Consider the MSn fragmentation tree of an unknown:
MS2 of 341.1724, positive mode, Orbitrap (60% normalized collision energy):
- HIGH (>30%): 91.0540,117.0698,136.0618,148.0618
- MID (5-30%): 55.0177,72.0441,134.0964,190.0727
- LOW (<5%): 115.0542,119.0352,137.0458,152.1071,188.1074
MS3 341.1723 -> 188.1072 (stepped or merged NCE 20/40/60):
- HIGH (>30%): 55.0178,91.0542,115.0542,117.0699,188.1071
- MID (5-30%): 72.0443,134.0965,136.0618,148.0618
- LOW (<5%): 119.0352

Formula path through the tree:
C17H21N6O2+ -(C5H7N5O)-> C12H14NO+
ADDUCT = [M+H]+
FORMULA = C17H20N6O2
SMILES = O=C(CCNc1ncnc2nc[nH]c12)NC(CO)Cc1ccccc1
NAME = N-(1-hydroxy-3-phenylpropan-2-yl)-3-(9H-purin-6-ylamino)propanamide
